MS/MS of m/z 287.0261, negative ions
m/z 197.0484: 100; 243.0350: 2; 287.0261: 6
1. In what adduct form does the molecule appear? [M-H]-
2. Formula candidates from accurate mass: C11H13ClN2O3S (-0.6 ppm), C8H7F2N6O2P (-0.8 ppm), C7H3F3N8O2 (+0.9 ppm), C9H15ClFO5P (+1.4 ppm), C14H6F2N2O3 (-4.4 ppm); 31 CHNOPSFCl formulas within 5 ppm
3. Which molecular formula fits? C11H13ClN2O3S
4. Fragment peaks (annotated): 197.0484 C9H10ClN2O-
5. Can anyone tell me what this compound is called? 3-(4-chloro-1-methyl-1H-pyrrole-2-amido)thiolane-3-carboxylic acid
6. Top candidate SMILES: Cn1cc(Cl)cc1C(=O)NC1(C(=O)O)CCSC1
7. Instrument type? Orbitrap ID-X
8. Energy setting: 20% (normalized)
